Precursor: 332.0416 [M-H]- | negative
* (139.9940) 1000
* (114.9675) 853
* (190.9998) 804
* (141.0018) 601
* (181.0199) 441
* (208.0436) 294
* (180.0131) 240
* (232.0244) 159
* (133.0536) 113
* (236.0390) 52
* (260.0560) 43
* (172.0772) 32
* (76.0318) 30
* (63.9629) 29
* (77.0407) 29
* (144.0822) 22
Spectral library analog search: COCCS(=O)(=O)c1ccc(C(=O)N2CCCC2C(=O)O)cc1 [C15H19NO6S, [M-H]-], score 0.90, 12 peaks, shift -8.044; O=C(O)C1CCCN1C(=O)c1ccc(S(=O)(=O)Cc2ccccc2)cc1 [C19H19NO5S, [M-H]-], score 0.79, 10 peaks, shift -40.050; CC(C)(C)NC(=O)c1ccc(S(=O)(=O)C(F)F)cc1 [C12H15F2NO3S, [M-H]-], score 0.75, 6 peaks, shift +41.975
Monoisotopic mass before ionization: 333.0482
Formulas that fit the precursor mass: C13H13F2NO5S (+1.9 ppm), C10H12ClF4N3O3 (-4.4 ppm), C9H16ClNO10 (+7.8 ppm), C10H9F2N5O6 (-9.6 ppm); 86 CHNOPSFCl formulas within 10 ppm
Formula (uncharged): C13H13F2NO5S
Which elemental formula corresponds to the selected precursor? C13H12F2NO5S-
Q: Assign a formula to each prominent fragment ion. 232.0244 C9H8F2NO2S-, 208.0436 C10H10NO2S-, 141.0018 C6H5O2S-, 139.9940 C6H4O2S-, 114.9675 CHF2O2S-
Equivalents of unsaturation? 7
Please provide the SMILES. O=C(O)C1CCCN1C(=O)c1ccc(S(=O)(=O)C(F)F)cc1
Instrument: Bruker timsTOF Pro 2
Energy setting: 40 eV
CCS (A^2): 168.2
